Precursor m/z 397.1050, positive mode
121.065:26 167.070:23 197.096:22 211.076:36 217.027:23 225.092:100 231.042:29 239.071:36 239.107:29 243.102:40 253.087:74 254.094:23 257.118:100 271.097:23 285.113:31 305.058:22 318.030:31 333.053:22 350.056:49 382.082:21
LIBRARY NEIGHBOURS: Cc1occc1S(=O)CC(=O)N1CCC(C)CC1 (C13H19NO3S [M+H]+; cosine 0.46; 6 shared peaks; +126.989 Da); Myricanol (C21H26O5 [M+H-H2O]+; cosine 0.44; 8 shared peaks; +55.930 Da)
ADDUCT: [M+H]+
NEUTRAL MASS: 396.0974
FORMULA: C18H21O8P
FRAGMENTS: 350.056 C16H15O7P+; 318.030 C15H11O6P+; 285.113 C17H17O4+; 257.118 C16H17O3+; 253.087 C16H13O3+; 239.107 C16H15O2+; 231.042 C9H12O5P+; 121.065 C8H9O+
CLASS: Phenylpropanoids and polyketides / Stilbenes
SMILES: P(=O)(O)(O)Oc1cc(C=Cc2cc(OC)c(OC)c(OC)c2)ccc1OC
NAME: Fosbretabulin
INSTRUMENT: Orbitrap ID-X
COLLISION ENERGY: NCE 30%
